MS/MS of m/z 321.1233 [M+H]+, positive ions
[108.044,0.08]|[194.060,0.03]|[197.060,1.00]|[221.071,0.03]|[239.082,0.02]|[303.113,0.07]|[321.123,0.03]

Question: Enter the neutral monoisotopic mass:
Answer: 320.1161
Question: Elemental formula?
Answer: C19H16N2O3
Question: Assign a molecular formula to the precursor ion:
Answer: C19H17N2O3+
Question: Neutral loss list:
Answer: H2O (water) to 303.113
Question: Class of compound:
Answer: Diphenylethers
Question: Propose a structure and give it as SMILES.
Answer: O=C(NN=Cc1ccc(C)o1)c1ccccc1Oc1ccccc1
Question: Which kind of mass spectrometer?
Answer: Orbitrap ID-X
Question: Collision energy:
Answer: 30% (normalized)
